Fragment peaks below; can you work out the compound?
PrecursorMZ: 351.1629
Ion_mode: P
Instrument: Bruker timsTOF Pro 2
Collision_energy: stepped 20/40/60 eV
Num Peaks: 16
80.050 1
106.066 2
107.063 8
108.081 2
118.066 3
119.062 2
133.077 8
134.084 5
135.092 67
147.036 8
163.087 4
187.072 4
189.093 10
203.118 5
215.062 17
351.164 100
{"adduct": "[M+H]+", "precursor_ion": "C20H20FN4O+", "fragments": "215.062 C12H8FN2O+, 203.118 C12H15N2O+, 147.036 C8H4FN2+, 135.092 C8H11N2+, 133.077 C8H9N2+", "formula": "C20H19FN4O", "groups": "amide; aniline nitrogen; nitrile; benzene ring; pyridine; pyrrolidine; aryl fluoride", "smiles": "N#Cc1ccc(N2CCC(C(=O)N3CCCc4ncccc43)C2)c(F)c1"}
